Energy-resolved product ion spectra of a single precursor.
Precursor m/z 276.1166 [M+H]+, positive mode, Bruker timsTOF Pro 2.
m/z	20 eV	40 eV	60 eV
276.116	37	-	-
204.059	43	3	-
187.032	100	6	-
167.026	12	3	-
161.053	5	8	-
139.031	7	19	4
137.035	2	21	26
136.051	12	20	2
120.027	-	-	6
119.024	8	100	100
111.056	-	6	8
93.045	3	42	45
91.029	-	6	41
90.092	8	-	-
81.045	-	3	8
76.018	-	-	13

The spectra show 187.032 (C7H5F2N2O2+) as the strongest signal at low energy, with 119.024 (C6H3N2O+) taking its place at high energy.
1. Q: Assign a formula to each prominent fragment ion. 204.059 C7H8F2N3O2+; 187.032 C7H5F2N2O2+; 139.031 C6H4FN2O+; 119.024 C6H3N2O+; 93.045 C5H5N2+; 91.029 C5H3N2+; 76.018 C5H2N+
2. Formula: C11H15F2N3O3
3. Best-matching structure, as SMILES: c1(NC(=O)NC(C)(C)CO)ccc(OC(F)F)nc1
